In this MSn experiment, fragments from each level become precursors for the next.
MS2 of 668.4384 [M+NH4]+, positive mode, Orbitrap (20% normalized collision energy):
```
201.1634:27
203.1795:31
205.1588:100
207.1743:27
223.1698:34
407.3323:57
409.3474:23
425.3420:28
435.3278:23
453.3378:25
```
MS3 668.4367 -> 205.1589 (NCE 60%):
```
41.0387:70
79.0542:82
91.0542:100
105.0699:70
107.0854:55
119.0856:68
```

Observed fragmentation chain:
C36H62NO10+ -(C22H41NO9)-> C14H21O+
What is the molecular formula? C36H58O10. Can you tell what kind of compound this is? Triterpenoids. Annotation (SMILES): CC1(C)CCC2(C(=O)OC3OC(CO)C(O)C(O)C3O)CCC3(C)C(=CCC4C5(C)CC(O)C(O)C(C)(C)C5CCC43C)C2C1O. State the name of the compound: Arjunetin. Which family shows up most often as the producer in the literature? Combretaceae.
